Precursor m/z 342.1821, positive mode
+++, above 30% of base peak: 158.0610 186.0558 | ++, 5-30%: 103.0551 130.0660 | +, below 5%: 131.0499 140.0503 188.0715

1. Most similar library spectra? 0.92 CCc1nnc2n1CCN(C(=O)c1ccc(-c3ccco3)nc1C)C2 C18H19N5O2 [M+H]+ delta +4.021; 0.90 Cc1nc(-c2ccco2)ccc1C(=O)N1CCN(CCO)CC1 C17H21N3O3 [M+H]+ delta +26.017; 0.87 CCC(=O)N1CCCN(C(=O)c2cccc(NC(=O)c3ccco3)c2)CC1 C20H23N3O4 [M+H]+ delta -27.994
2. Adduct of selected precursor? [M+H]+
3. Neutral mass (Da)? 341.1739
4. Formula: C19H23N3O3
5. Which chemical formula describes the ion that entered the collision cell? C19H24N3O3+
6. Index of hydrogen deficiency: 10
7. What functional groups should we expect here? amide; pyridine; piperidine; furan
8. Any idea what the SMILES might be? CCC(=O)NC1CCCN(C(=O)c2ccc(-c3ccco3)nc2C)C1
9. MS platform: Bruker timsTOF Pro 2
10. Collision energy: 40 eV
11. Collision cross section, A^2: 180.4
